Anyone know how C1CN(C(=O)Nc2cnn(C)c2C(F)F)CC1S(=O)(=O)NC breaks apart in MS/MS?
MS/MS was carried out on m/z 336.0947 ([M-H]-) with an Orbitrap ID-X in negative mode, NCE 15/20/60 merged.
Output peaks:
mz,intensity
336.093,5
232.120,11
163.054,100
107.976,2
93.996,49
92.988,3
82.960,2
64.970,12
63.962,8
